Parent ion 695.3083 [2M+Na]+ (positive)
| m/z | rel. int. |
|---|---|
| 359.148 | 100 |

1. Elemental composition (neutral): C19H20N4O2
2. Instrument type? Bruker timsTOF Pro 2
3. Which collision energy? 20 eV
4. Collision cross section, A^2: 275.0
